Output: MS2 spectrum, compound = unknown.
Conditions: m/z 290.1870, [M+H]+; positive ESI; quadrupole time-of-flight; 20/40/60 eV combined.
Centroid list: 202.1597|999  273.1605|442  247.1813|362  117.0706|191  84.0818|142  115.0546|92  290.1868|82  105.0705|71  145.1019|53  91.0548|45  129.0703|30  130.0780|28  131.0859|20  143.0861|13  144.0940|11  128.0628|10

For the [M+H]+ case the neutral comes to 290.1870 - 1.0073 = 289.1797 Da.
With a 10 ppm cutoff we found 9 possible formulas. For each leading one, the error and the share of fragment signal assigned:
C9H23N9S 0.0 ppm, 22%
C16H23N3O2 +2.4 ppm, 94%
C9H20FN9O +7.7 ppm, 51%
Taking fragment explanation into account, C16H23N3O2 ranks highest (+2.4 ppm; RDBE 7).
Fragment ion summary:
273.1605 C16H21N2O2+, loss of ammonia (H3N)
247.1813 C15H23N2O+, loss of isocyanic acid (CHNO)
202.1597 C14H20N+, loss of C2H4N2O2
117.0706 C9H9+, loss of C7H15N3O2
115.0546 C9H7+, loss of C7H17N3O2
105.0705 C8H9+, loss of C8H15N3O2
84.0818 C5H10N+, loss of C11H14N2O2; tetrahydropyridinium (piperidine type)
Parts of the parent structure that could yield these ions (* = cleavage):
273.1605 *C(=O)NC(=O)C(C)N1CCC(c2ccccc2C)CC1
247.1813 *NC(=O)C(C)N1CCC(c2ccccc2C)CC1
202.1597 *C(C)N1CCC(c2ccccc2C)CC1
105.0705 *C(*)c1ccccc1C
What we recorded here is {2-[4-(2-methylphenyl)piperidin-1-yl]propanoyl}urea, with formula C16H23N3O2 and SMILES Cc1ccccc1C1CCN(C(C)C(=O)NC(N)=O)CC1.
